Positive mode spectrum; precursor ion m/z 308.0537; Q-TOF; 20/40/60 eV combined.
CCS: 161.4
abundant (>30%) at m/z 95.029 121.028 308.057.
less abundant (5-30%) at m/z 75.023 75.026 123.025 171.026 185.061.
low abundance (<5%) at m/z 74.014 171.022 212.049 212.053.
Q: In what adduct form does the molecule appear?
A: [M+H-CH3OH]+
Q: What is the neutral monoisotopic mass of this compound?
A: 339.0718
Q: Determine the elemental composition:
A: C16H12F3NO4
Q: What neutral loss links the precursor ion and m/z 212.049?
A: C2H2F2O2
Q: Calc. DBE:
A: 10
Q: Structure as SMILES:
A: COC(=O)c1cc(NC(=O)c2ccccc2OC(F)F)ccc1F
